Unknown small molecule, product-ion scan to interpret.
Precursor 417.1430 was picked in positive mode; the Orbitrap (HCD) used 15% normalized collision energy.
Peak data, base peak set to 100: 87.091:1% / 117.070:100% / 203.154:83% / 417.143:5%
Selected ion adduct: [M+H]+. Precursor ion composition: C20H25N4O2S2+. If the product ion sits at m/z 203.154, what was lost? C7H6N2O2S2. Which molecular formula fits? C20H24N4O2S2. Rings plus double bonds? 11. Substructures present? tertiary amine; aniline nitrogen; sulfonamide; benzene ring; piperazine. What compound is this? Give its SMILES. O=S(N)(=O)c1ccc(NC(=S)N2CCN(CC=Cc3ccccc3)CC2)cc1.
